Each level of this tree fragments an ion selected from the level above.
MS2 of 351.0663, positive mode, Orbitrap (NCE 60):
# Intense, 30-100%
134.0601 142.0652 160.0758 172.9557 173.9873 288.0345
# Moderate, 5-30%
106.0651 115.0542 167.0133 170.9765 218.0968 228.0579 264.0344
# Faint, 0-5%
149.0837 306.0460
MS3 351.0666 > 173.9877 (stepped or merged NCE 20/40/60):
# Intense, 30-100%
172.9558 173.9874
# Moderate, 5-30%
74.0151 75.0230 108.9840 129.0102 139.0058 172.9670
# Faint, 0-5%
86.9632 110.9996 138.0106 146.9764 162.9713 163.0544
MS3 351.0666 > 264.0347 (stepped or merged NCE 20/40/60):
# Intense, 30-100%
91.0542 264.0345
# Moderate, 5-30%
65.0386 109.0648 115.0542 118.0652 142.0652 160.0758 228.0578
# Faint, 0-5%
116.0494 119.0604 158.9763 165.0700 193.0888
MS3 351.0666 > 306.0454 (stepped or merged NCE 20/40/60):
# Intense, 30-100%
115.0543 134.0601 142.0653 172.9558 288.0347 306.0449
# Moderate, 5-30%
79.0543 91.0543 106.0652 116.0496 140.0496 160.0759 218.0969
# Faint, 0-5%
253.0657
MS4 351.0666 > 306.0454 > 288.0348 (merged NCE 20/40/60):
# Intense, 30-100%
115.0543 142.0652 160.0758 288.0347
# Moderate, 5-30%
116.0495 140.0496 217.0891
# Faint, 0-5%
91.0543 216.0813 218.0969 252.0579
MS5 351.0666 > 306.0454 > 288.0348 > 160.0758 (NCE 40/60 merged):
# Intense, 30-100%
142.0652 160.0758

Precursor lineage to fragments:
C17H17Cl2N2O2+ -(C10H11NO2)-> C7H6Cl2N+
C17H17Cl2N2O2+ -(C3H5NO2)-> C14H12Cl2N+
C17H17Cl2N2O2+ -(CH3NO)-> C16H14Cl2NO+ -(H2O)-> C16H12Cl2N+
ADDUCT	[M+H]+
FORMULA	C17H16Cl2N2O2
NAME	loviride
SMILES	CC(=O)c1ccc(C)cc1NC(C(N)=O)c1c(Cl)cccc1Cl
